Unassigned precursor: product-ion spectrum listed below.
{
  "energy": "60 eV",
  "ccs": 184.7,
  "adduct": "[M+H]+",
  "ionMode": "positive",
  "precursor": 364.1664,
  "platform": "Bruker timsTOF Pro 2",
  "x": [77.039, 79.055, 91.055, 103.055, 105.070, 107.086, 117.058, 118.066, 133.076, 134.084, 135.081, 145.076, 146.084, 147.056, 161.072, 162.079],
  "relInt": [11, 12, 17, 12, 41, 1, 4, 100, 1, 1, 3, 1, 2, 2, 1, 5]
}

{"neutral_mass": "363.1583", "precursor_ion": "C21H22N3O3+", "fragments": "118.066 C8H8N+; 105.070 C8H9+; 103.055 C8H7+; 91.055 C7H7+; 79.055 C6H7+", "diagnostic_ions": "91.055 = benzyl/tropylium, 77.039 = phenyl", "formula": "C21H21N3O3", "rdbe": "13", "groups": "amide; methoxy; benzene ring", "smiles": "COc1ccc(C)cc1Cc1noc(C2Cc3ccccc3N2C(C)=O)n1"}
